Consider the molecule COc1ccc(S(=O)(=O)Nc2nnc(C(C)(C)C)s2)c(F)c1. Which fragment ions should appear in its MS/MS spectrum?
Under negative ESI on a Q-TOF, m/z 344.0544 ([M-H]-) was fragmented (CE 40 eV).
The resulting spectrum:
{"peak_list": [[119.9918,8],[125.0412,10,"C7H6FO-"],[147.0021,3],[150.0232,14],[162.9967,13],[176.0047,2],[210.9635,12],[213.9850,82],[229.0086,100],[310.0324,6,"C12H12N3O3S2-"]]}
